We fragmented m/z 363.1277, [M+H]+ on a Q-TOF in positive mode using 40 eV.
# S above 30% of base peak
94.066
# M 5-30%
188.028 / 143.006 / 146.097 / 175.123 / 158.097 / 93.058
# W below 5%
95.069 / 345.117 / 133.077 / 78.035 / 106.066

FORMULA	C19H20ClFN2O2
NAME	2-(2-chloro-6-fluorophenyl)-1-{4-hydroxy-4-[(pyridin-4-yl)methyl]piperidin-1-yl}ethan-1-one
SMILES	O=C(Cc1c(F)cccc1Cl)N1CCC(O)(Cc2ccncc2)CC1
